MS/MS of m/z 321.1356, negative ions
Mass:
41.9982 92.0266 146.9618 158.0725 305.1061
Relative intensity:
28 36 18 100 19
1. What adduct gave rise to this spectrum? [M-H]-
2. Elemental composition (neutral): C18H18N4O2
3. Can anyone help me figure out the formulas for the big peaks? 158.0725 C9H8N3-; 92.0266 C6H4O-; 41.9982 CNO-
4. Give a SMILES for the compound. COc1cccc(C(=O)NCc2ccnc(-c3cnn(C)c3)c2)c1
5. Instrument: Orbitrap ID-X
6. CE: NCE 60
